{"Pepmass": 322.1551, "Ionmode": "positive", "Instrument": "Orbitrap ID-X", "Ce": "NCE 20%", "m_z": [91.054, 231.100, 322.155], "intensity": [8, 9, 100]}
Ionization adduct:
[M+H]+
Q: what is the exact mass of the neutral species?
321.1477
Give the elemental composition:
C19H19N3O2
Notable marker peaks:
91.054 = benzyl/tropylium
Top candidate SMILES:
CCn1ccnc(Nc2ccc(OCc3ccccc3)cc2)c1=O
